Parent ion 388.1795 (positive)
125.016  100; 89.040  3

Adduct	[M+H]+
Formula	C21H26ClN3O2
Diagnostic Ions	125.016 = chlorobenzyl
Smiles	CC(C)N1CCC(N(C)C(=O)c2ccc(=O)n(Cc3ccccc3Cl)c2)C1
Name	1-[(2-chlorophenyl)methyl]-N-methyl-6-oxo-N-[1-(propan-2-yl)pyrrolidin-3-yl]-1,6-dihydropyridine-3-carboxamide
Instrument	Bruker timsTOF Pro 2
Collision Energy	60 eV
Ccs	196.7
